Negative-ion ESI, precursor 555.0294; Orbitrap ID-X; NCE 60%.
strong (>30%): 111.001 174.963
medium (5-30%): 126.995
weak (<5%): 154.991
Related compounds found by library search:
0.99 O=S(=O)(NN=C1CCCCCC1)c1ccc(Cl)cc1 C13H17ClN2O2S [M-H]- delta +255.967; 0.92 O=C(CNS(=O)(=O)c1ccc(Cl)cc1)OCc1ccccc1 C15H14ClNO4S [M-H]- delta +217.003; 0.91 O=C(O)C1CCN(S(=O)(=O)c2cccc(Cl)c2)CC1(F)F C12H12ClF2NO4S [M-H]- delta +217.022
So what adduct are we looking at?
[M+Cl]-
Which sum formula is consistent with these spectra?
C20H17ClF4N4O4S
What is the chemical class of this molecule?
Azoles / Oxadiazoles
Present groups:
amide, sulfonamide, benzene ring, trifluoromethyl, aryl fluoride, aryl chloride
Candidate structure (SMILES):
NC(=O)C(CCC(F)(F)F)N(Cc1ccc(-c2ncon2)cc1F)S(=O)(=O)c1ccc(Cl)cc1
Proper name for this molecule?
Avagacestat
